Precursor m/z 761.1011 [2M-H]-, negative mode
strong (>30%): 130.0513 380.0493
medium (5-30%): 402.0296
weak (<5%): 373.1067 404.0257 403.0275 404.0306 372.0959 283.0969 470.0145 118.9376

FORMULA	C16H16ClN3O4S
FRAGMENTS	130.0513 C5H8NO3-
SMILES	Clc1ccccc1Cc1cnc(NC(=O)N2CCOC(C(=O)O)C2)s1
NAME	4-({5-[(2-chlorophenyl)methyl]-1,3-thiazol-2-yl}carbamoyl)morpholine-2-carboxylic acid
INSTRUMENT	Bruker timsTOF Pro 2
COLLISION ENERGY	stepped 20/40/60 eV
CCS	247.5
